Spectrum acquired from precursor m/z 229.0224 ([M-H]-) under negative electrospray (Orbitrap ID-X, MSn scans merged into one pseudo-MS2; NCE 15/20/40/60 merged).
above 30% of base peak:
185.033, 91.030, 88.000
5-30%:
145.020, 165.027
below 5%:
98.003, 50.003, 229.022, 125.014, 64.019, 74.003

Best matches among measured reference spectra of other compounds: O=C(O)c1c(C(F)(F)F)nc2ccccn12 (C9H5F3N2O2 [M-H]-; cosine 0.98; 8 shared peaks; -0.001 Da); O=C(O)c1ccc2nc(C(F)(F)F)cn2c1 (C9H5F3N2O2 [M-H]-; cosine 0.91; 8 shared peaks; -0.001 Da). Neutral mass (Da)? 230.0303. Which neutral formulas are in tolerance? C8H16Cl2OS (-0.9 ppm), C6H12ClFN2O2S (+2.1 ppm), C9H5F3N2O2 (-2.8 ppm), C5H12FN2O3PS (+2.8 ppm); 10 CHNOPSFCl formulas within 5 ppm. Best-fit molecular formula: C9H5F3N2O2. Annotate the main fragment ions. 185.033 C8H4F3N2-, 165.027 C8H3F2N2-, 145.020 C8H2FN2-, 98.003 C7N-. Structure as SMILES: FC(F)(F)c1cn2cccc(C(=O)O)c2n1.
